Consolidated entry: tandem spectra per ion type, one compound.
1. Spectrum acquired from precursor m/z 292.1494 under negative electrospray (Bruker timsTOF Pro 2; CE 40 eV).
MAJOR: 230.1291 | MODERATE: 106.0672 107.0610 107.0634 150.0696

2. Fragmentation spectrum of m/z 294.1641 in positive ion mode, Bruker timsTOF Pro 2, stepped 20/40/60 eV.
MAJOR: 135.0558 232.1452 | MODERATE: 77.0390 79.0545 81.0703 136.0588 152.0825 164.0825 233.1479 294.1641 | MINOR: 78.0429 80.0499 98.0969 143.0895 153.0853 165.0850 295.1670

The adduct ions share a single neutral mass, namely 293.1567 from 292.1494 as [M-H]-; 293.1568 from 294.1641 as [M+H]+.
formula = C15H23N3OS
fragments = from the [M+H]+ precursor, 232.1452 C13H18N3O+; 164.0825 C8H10N3O+; 152.0825 C7H10N3O+; 135.0558 C7H7N2O+; 77.0390 C6H5+
smiles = CCSC1CCCCN(C(=O)c2cc(C3CC3)[nH]n2)C1
